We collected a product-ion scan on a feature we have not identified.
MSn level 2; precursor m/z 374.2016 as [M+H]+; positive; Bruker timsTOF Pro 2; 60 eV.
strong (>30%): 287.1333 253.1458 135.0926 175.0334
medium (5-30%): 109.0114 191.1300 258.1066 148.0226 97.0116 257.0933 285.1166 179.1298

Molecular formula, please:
C19H27N5OS
Structure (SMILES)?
c1csc(C(CNc2cc(N3CCCCC3)ncn2)N2CCOCC2)c1
Can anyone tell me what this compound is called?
N-[2-(morpholin-4-yl)-2-(thiophen-2-yl)ethyl]-6-(piperidin-1-yl)pyrimidin-4-amine
